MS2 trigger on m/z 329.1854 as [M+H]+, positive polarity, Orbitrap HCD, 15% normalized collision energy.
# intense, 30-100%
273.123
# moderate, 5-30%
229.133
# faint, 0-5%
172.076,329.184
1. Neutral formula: C19H24N2O3
2. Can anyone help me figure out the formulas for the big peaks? 273.123 C15H17N2O3+, 229.133 C14H17N2O+
3. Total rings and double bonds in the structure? 9
4. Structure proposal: CC(C)(C)OC(=O)NCCCOc1ccc(-c2ccccn2)cc1
